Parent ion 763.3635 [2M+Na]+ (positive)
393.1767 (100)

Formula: C19H25F3N2O2
Instrument: Bruker timsTOF Pro 2
Collision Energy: 20/40/60 eV combined
Ccs: 265.0
